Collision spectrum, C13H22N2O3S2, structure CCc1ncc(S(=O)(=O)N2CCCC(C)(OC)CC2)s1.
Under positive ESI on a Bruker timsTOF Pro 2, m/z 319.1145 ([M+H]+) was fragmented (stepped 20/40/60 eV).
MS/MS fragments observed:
82.0657; 0.03 | 83.0734; 0.03 | 96.0810; 0.03 | 99.0142; 0.07 | 110.0968; 0.06 | 112.0219; 0.72 | 112.1123; 0.03 | 114.0372; 0.13 | 155.0643; 0.05 | 175.9837; 0.35 | 205.0097; 0.05 | 219.0259; 0.28 | 223.1269; 0.07 | 287.0885; 1.00 | 319.1147; 0.17
